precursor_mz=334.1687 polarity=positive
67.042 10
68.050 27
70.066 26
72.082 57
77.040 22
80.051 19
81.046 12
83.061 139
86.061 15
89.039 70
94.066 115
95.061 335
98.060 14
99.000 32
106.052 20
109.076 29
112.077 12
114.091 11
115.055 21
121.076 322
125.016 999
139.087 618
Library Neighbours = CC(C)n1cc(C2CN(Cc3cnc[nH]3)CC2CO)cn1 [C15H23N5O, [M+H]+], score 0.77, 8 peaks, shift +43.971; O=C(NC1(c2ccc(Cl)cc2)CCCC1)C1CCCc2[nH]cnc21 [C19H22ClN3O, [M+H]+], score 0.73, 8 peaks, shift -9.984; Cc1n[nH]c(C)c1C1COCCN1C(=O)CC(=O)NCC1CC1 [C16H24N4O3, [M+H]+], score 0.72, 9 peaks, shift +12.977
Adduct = [M+H]+
Formula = C18H24ClN3O
Fragments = 139.087 C7H11N2O+, 125.016 C7H6Cl+, 121.076 C7H9N2+, 95.061 C5H7N2+, 83.061 C4H7N2+
Groups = tertiary amine, benzene ring, morpholine, pyrazole, aryl chloride
Smiles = n1(CC2CN(CCCc3ccc(Cl)cc3)CCO2)cc(C)cn1
Name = 4-[3-(4-chlorophenyl)propyl]-2-[(4-methyl-1H-pyrazol-1-yl)methyl]morpholine
Instrument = Bruker timsTOF Pro 2
Collision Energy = 60 eV
Ccs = 172.9
